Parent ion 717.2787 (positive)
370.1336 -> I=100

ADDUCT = [2M+Na]+
NEUTRAL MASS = 347.1445
FORMULA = C18H19F2N3O2
PRECURSOR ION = C36H38F4N6NaO4+
FRAGMENTS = 370.1336 C18H19F2N3NaO2+
INSTRUMENT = Bruker timsTOF Pro 2
COLLISION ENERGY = 40 eV
CCS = 261.1
